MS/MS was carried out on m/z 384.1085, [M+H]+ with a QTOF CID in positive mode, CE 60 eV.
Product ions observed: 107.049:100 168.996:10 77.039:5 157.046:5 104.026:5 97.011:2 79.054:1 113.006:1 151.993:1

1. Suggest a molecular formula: C18H19F2NO4S
2. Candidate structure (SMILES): CCS(=O)(=O)c1ccccc1C(=O)N(C)Cc1ccc(OC(F)F)cc1
